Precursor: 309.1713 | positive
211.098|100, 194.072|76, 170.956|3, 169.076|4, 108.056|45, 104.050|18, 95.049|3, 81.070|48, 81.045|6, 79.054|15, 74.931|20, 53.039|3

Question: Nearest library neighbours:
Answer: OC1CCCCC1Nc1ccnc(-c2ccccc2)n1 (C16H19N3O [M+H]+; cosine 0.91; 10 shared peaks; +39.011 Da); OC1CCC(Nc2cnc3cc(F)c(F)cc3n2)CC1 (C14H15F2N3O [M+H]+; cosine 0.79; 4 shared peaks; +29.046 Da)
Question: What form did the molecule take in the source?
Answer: [M+H]+
Question: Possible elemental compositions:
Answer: C18H20N4O (+1.0 ppm), C8H18F2N10O (+2.3 ppm), C18H28S2 (+2.5 ppm); 12 CHNOPSFCl formulas within 5 ppm
Question: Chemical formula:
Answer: C18H20N4O
Question: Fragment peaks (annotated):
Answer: 211.098 C12H11N4+, 194.072 C12H8N3+, 95.049 C6H7O+, 81.070 C6H9+, 79.054 C6H7+
Question: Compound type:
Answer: Pyrrolopyrimidines / Pyrrolo2,3-dpyrimidines
Question: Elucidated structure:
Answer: OC1CCC(Nc2nc(-c3ccccc3)nc3[nH]ccc23)CC1
Question: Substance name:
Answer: Derenofylline
Question: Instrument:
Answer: Orbitrap ID-X
Question: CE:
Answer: NCE 60
